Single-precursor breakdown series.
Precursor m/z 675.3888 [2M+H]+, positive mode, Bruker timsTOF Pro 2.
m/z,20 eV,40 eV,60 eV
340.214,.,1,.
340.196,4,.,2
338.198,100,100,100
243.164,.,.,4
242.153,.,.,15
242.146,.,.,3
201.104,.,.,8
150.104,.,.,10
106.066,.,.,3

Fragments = 338.198 C19H24N5O+, 150.104 C8H12N3+
Formula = C19H23N5O
Smiles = Cc1cc(CNc2ccc(Cc3nnc4n3CCCCC4)cc2)on1
